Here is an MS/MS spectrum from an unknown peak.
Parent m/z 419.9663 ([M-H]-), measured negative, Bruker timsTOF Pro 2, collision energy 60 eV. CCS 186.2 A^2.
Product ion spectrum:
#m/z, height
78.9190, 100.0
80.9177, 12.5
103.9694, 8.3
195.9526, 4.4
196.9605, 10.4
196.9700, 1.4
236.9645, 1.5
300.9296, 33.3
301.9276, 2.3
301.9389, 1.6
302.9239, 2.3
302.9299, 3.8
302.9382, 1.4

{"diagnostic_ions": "78.9190 = bromide", "formula": "C16H12BrN3O4S", "rdbe": "12", "smiles": "O=S(=O)(Nc1nnc(-c2ccccc2)o1)c1cc(Br)cc2c1OCC2"}
